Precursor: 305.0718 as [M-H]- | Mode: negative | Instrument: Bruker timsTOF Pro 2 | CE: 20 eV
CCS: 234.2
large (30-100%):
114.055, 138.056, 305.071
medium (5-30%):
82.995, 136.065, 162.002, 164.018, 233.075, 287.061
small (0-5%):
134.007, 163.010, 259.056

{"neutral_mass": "306.0787", "formula": "C13H14N4O3S", "rdbe": "9", "groups": "carboxylic acid, amide, pyrrolidine, thiophene", "smiles": "O=C(O)C1CCCN1C(=O)c1cn(Cc2cccs2)nn1", "name": "(2R)-1-{1-[(thiophen-2-yl)methyl]-1H-1,2,3-triazole-4-carbonyl}pyrrolidine-2-carboxylic acid"}
